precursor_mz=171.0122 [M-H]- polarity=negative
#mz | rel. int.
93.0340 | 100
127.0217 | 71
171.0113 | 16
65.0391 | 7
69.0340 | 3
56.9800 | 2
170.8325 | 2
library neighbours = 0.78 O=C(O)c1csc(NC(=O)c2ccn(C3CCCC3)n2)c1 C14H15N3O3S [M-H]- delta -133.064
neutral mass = 172.0194
candidate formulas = C7H8O3S (+0.4 ppm), C5H2F2N4O (-1.1 ppm), C5H10F2S2 (+1.6 ppm)
formula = C7H8O3S
neutral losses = CO2 (carbon dioxide) to 127.0217
groups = carboxylic acid, alcohol, thiophene
smiles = Cc1ccc(C(O)C(=O)O)s1
instrument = Orbitrap ID-X
collision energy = 20% (normalized)
